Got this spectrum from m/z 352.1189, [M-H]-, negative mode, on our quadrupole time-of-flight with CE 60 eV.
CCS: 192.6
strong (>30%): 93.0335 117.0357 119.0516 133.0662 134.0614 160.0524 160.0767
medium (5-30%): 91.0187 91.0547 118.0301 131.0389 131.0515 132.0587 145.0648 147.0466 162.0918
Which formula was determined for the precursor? C20H18NO5-. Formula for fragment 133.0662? C9H9O-. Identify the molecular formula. C20H19NO5. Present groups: carboxylic acid, amide, benzene ring, pyrrolidine. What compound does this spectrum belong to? 3-{2-[2-(1,3-dioxaindan-5-yl)pyrrolidin-1-yl]-2-oxoethyl}benzoic acid. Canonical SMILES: O=C(O)c1cccc(CC(=O)N2CCCC2c2ccc3c(c2)OCO3)c1.
